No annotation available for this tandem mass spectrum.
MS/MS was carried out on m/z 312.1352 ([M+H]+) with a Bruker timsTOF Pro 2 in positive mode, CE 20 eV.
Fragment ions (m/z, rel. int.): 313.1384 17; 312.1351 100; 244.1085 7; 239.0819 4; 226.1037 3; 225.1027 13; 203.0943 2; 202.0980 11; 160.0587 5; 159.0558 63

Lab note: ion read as [M+H]+, so M = 312.1352 - 1.0073 = 311.1279 Da.
Note: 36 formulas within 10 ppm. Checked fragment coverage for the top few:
C8H19FN7O3P +2.6 ppm, 80%
C17H17N3O3 +3.0 ppm, 80%
C12H18ClN7O +5.7 ppm, 78%
C11H18N7O2P +6.3 ppm, 78%
C10H14FN9O2 +8.0 ppm, 80%
Equal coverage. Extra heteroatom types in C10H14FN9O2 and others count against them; C17H17N3O3 stands (+3.0 ppm, RDBE 11).
Breaking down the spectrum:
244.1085 C13H14N3O2+, loss of C4H4O
202.0980 C11H12N3O+, loss of C6H6O2
159.0558 C9H7N2O+, loss of C8H11NO2
Candidate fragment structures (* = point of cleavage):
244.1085 *C1CN(C(=O)c2ccc3c(c2)ncn3C)CCO1
159.0558 *C(=O)c1ccc2c(c1)ncn2C
In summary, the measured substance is Cn1cnc2cc(C(=O)N3CCOC(c4ccco4)C3)ccc21, of composition C17H17N3O3.
